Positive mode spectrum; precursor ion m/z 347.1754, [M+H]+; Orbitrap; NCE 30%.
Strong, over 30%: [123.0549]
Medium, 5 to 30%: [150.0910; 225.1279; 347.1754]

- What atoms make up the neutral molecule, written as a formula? C22H22N2O2
- Identify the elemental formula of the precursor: C22H23N2O2+
- Interpreted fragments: 225.1279 C16H17O+; 150.0910 C9H12NO+; 123.0549 C6H7N2O+
- Molecular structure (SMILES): CCOc1ccc(C(Cc2ccccc2)NC(=O)c2ccncc2)cc1
